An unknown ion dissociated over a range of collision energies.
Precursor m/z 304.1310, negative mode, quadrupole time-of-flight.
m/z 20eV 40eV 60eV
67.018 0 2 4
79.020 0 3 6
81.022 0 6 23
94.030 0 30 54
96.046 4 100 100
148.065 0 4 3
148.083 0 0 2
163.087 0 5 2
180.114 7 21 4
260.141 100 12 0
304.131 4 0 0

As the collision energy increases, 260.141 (C14H18N3O2-) gives way to 96.046 (C5H6NO-) as the dominant ion.
Adduct	[M-H]-
Fragments	260.141 C14H18N3O2-, 180.114 C9H14N3O-, 96.046 C5H6NO-, 94.030 C5H4NO-
Formula	C15H19N3O4
Smiles	n1c(C)c(C(C)C(=O)NCc2ccc(C(=O)O)o2)c(C)n1C
